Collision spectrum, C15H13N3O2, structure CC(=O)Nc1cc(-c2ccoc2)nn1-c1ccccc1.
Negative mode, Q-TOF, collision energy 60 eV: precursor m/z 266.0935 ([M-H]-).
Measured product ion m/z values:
M/Z;RelativeIntensity
65.015;328
77.039;215
91.029;97
92.014;209
92.051;669
93.034;100
104.037;333
116.050;182
117.045;504
118.030;114
120.056;1000
141.045;127
146.036;681
148.053;247
156.032;118
166.066;99
174.030;180
182.074;332
218.073;250
221.050;124
CCS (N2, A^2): 163.7
